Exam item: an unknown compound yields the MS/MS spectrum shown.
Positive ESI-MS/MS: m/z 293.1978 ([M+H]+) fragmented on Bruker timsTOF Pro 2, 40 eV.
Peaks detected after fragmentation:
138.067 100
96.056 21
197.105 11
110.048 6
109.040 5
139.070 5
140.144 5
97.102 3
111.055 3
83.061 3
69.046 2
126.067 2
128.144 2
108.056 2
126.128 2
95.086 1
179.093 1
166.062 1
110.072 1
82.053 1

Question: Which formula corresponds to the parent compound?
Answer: C15H24N4O2
Question: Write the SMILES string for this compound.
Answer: CC(=O)Nc1cnn(CC(=O)N(C)CC2CCCCC2)c1
